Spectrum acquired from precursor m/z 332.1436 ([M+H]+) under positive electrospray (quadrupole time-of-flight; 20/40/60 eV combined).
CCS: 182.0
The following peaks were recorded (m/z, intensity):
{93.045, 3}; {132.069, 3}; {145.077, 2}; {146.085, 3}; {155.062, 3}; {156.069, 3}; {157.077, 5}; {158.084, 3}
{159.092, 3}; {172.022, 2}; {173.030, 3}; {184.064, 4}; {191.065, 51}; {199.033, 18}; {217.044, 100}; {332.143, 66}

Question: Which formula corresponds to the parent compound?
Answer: C17H21N3O2S
Question: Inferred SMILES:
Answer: Cc1ccc(-c2ncccc2NC(=O)NC2CCCOCC2)s1
